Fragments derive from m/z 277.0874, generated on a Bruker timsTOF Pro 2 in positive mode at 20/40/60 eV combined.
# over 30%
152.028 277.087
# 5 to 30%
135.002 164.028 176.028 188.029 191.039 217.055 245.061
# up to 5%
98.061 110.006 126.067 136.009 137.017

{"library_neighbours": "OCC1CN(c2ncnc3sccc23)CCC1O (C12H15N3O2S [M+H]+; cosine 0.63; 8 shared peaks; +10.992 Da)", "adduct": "[M+H]+", "formula": "C11H12N6OS", "fragments": "245.061 C10H9N6S+; 164.028 C7H6N3S+; 152.028 C6H6N3S+; 136.009 C6H4N2S+; 135.002 C6H3N2S+", "rdbe": "9", "smiles": "COCc1nnc(CNc2ncnc3sccc23)[nH]1"}
